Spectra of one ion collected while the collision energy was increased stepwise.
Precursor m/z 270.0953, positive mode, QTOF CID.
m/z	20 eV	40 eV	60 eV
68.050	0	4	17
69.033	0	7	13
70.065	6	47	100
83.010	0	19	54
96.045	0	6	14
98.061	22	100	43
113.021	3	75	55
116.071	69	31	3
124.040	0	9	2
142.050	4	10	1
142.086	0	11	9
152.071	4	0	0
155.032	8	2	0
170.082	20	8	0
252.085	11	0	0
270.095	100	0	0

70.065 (C4H8N+) becomes the base peak at high energy, while 270.095 (C10H15F3NO4+) holds that role at low energy.
- Which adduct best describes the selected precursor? [M+H]+
- Neutral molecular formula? C10H14F3NO4
- What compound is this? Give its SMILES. O=C(CCOCC(F)(F)F)N1CCC(C(=O)O)C1
- Putative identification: 1-[3-(2,2,2-trifluoroethoxy)propanoyl]pyrrolidine-3-carboxylic acid
